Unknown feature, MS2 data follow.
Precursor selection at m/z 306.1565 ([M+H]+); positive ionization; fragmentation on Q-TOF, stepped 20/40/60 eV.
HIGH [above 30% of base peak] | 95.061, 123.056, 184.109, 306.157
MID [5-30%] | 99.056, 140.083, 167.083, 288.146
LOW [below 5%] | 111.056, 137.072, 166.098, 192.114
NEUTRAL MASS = 305.1488
PRECURSOR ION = C14H20N5O3+
FRAGMENTS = 288.146 C14H18N5O2+, 184.109 C8H14N3O2+, 167.083 C8H11N2O2+, 123.056 C6H7N2O+, 95.061 C5H7N2+
NEUTRAL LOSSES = H2O (water) to 288.146
FORMULA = C14H19N5O3
RDBE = 8
GROUPS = amide, pyrazole
SMILES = Cc1cc(CC(=O)NC2COCC2Oc2cnn(C)c2)n[nH]1
NAME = 2-(5-methyl-1H-pyrazol-3-yl)-N-[(3S,4S)-4-[(1-methyl-1H-pyrazol-4-yl)oxy]oxolan-3-yl]acetamide
